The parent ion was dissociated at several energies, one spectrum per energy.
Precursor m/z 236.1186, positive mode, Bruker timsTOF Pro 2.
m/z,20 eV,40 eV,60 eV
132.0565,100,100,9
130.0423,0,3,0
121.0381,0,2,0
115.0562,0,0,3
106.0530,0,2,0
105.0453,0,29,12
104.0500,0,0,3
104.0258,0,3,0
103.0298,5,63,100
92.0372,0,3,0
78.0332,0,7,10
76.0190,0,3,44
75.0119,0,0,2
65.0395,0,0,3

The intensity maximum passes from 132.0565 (C7H6N3+) at low energy to 103.0298 (C6H3N2+) at high energy.
1. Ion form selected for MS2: [M+H]+
2. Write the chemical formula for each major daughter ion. 132.0565 C7H6N3+, 105.0453 C6H5N2+, 103.0298 C6H3N2+, 78.0332 C5H4N+, 76.0190 C5H2N+
3. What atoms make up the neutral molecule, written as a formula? C15H13N3
4. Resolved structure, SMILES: N#Cc1ccc(N2CCC2c2ccccc2)nc1
